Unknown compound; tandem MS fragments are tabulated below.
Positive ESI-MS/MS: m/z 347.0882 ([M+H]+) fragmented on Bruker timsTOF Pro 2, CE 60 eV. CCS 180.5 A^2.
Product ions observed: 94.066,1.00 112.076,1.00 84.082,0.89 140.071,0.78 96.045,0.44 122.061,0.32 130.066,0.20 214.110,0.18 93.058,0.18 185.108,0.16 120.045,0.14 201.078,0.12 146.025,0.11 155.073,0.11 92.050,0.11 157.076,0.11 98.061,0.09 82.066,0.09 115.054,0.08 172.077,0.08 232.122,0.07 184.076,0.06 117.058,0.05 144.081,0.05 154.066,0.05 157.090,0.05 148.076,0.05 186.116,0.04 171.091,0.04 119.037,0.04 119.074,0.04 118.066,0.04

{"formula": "C14H16F2N2O4S", "smiles": "CN1CCC(C(=O)Nc2cccc(S(=O)(=O)C(F)F)c2)CC1=O", "name": "N-(3-difluoromethanesulfonylphenyl)-1-methyl-2-oxopiperidine-4-carboxamide"}
